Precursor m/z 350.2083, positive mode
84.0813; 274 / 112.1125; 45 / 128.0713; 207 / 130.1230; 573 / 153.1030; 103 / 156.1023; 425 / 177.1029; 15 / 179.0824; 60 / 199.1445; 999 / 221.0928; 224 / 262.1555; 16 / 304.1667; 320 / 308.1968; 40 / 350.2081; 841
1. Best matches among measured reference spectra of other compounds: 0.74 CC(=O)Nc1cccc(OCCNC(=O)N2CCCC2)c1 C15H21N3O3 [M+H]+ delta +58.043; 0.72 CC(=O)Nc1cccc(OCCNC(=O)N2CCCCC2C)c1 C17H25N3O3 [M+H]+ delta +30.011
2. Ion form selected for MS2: [M+H]+
3. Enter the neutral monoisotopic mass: 349.2002
4. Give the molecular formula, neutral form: C18H27N3O4
5. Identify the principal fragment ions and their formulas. 199.1445 C10H19N2O2+, 156.1023 C8H14NO2+, 130.1230 C7H16NO+
6. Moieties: amide, urea, benzene ring, piperidine
7. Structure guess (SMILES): CCOC1CCN(C(=O)NCCOc2cccc(NC(C)=O)c2)CC1
8. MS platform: Bruker timsTOF Pro 2
9. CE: 20 eV
10. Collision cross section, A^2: 178.8
